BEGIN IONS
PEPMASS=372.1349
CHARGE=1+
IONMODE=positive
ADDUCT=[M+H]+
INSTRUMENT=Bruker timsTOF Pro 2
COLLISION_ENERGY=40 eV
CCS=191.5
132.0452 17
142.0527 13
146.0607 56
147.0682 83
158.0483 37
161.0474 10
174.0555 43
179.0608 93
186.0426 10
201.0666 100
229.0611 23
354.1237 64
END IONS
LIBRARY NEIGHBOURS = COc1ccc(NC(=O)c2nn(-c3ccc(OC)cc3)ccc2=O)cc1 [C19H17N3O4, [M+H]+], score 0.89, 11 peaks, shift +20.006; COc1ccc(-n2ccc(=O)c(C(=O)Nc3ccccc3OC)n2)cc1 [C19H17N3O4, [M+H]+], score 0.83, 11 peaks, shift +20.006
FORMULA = C22H17N3O3
FRAGMENTS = 354.1237 C22H16N3O2+, 201.0666 C11H9N2O2+, 158.0483 C9H6N2O+
SMILES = c12ccccc1cccc2NC(=O)c1nn(-c2ccc(OC)cc2)ccc1=O
NAME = 1-(4-methoxyphenyl)-N-(naphthalen-1-yl)-4-oxo-1,4-dihydropyridazine-3-carboxamide
